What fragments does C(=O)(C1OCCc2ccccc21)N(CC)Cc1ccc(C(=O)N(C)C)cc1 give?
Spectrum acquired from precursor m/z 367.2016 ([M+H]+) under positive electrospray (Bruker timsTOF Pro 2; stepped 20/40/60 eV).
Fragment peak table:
- intermediate, 5 to 30%: 349.192 [C22H25N2O2+], 322.145 [C20H20NO3+], 205.135 [C12H17N2O+], 204.103 [C12H14NO2+], 118.042 [C8H6O+], 91.055 [C7H7+], 90.047 [C7H6+]
- dominant, over 30%: 367.202 [C22H27N2O3+], 162.092 [C10H12NO+], 134.095, 133.066 [C9H9O+], 105.071 [C8H9+]
CCS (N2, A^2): 193.5
